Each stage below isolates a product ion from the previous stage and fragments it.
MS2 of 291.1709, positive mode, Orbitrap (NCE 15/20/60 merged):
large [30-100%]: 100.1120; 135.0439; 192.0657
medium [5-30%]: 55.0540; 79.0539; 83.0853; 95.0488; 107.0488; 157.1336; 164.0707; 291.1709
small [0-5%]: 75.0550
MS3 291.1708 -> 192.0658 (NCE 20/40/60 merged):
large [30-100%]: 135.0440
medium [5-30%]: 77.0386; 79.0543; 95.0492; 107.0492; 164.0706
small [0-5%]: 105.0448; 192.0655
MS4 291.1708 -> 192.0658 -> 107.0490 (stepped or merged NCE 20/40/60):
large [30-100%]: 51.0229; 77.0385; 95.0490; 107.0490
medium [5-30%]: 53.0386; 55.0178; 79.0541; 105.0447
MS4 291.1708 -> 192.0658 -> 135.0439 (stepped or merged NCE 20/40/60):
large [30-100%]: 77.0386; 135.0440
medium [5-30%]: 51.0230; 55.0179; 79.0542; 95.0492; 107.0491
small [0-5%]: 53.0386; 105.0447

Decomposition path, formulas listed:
C16H23N2O3+ -(C6H13N)-> C10H10NO3+ -(C3H3NO2)-> C7H7O+
C16H23N2O3+ -(C6H13N)-> C10H10NO3+ -(C2H3NO)-> C8H7O2+
Precursor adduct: [M+H]+. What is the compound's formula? C16H22N2O3. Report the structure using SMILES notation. Cc1ccc(O)c(C(=O)NCC(=O)NC2CCCCC2)c1.
